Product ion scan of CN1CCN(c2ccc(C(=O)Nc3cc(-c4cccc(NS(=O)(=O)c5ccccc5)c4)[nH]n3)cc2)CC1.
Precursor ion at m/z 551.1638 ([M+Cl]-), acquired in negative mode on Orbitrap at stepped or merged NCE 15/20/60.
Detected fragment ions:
Dominant at m/z 515.1851, 304.1190.
Intermediate at m/z 374.1843, 330.1348, 198.0537, 172.0748.
Minor at m/z 359.1608, 199.0615, 331.1417, 141.0007, 373.1764, 275.0930.
